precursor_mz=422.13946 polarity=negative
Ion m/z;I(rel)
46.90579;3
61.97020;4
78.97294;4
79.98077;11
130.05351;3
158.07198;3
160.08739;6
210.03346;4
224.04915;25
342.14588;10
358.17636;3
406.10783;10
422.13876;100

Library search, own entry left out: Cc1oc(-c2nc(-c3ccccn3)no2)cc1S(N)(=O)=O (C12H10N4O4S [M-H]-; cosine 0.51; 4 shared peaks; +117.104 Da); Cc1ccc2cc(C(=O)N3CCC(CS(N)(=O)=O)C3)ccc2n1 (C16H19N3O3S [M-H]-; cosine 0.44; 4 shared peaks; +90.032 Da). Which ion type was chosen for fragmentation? [M-H]-. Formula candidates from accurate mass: C17H19F2N7O4 (+0.2 ppm), C25H23F2NOS (-0.2 ppm), C10H25ClF2N9O3P (-1.7 ppm), C17H27FNO8P (+2.1 ppm), C20H21N7O2S (-2.4 ppm); 86 CHNOPSFCl formulas within 5 ppm. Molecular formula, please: C20H21N7O2S. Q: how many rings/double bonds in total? 14. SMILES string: Cc1ccc(Nc2nccc(N(C)c3ccc4c(C)[nH]nc4c3)n2)cc1S(N)(=O)=O. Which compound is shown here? VEGFR-2-IN-6. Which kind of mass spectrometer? Orbitrap ID-X. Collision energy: merged NCE 20/45/60.
